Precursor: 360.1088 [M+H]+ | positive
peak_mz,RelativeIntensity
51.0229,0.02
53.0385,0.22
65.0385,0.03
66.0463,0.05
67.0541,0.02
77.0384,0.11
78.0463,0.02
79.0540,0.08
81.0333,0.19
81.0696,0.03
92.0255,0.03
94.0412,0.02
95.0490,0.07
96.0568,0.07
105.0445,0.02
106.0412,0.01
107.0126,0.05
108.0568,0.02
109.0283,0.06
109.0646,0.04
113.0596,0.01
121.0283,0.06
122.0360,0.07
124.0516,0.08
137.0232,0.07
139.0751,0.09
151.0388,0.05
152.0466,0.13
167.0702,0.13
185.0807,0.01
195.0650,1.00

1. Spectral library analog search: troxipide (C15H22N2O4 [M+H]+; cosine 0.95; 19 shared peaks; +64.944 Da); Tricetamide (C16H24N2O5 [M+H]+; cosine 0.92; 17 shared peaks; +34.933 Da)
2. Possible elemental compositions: C18H17NO7 (+2.8 ppm), C13H24Cl2FN3OS (+3.9 ppm), C10H22ClN5O5S (-4.2 ppm); 43 CHNOPSFCl formulas within 5 ppm
3. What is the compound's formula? C18H17NO7
4. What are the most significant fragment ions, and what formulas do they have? 195.0650 C10H11O4+; 167.0702 C9H11O3+; 152.0466 C8H8O3+; 139.0751 C8H11O2+; 77.0384 C6H5+
5. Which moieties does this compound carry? ester, methoxy, benzene ring, furan
6. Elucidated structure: COc1cc(C(=O)OCc2cc(-c3ccco3)on2)cc(OC)c1OC
7. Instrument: Orbitrap ID-X, MSn scans merged into one pseudo-MS2
8. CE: merged NCE 15/20/40/60
